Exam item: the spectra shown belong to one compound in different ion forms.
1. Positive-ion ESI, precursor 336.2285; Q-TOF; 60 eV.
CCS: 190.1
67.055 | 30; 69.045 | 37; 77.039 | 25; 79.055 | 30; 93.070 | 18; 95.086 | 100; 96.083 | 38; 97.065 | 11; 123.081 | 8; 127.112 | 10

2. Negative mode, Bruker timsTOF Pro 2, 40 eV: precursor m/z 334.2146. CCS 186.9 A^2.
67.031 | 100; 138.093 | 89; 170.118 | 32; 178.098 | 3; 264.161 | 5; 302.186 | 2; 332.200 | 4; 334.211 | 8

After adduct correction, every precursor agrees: 335.2212 from 336.2285 as [M+H]+; 335.2219 from 334.2146 as [M-H]-.
1. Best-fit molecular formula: C18H29N3O3
2. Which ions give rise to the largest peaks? from the [M-H]- precursor, 170.118 C9H16NO2-; 138.093 C8H12NO-; 67.031 C3H3N2-
3. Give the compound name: rac-N-[(1R,2R)-2-hydroxy-4-[(1H-imidazol-1-yl)methyl]cyclopentyl]-1-methoxycycloheptane-1-carboxamide
4. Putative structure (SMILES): COC1(C(=O)NC2CC(Cn3ccnc3)CC2O)CCCCCC1
